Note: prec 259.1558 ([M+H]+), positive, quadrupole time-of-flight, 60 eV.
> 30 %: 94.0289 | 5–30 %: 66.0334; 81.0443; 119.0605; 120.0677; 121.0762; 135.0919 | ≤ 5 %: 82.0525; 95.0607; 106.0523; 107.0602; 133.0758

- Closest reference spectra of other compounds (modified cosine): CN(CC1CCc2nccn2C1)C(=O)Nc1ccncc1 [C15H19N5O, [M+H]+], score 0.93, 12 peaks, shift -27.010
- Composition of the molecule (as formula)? C14H18N4O
- Which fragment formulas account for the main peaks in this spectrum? 135.0919 C8H11N2+; 119.0605 C7H7N2+; 94.0289 C5H4NO+
- Any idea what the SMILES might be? CN(CC1CCc2nccn2C1)C(=O)c1cc[nH]c1
- Exam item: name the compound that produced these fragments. N-({5H,6H,7H,8H-imidazo[1,2-a]pyridin-6-yl}methyl)-N-methyl-1H-pyrrole-3-carboxamide
